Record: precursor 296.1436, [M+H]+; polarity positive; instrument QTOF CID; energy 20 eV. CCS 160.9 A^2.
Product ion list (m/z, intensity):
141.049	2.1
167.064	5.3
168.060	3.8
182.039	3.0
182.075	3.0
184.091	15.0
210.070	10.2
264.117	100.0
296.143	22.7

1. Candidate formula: C14H21N3O2S
2. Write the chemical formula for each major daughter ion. 264.117 C13H18N3OS+; 210.070 C9H12N3OS+; 184.091 C8H14N3S+; 182.075 C8H12N3S+; 182.039 C7H8N3OS+; 168.060 C7H10N3S+; 167.064 C8H11N2S+
3. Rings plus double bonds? 6
4. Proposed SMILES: COC(C(=O)N1CCCN(c2nccs2)CC1)C1CC1
5. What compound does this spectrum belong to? 2-cyclopropyl-2-methoxy-1-[4-(1,3-thiazol-2-yl)-1,4-diazepan-1-yl]ethan-1-one
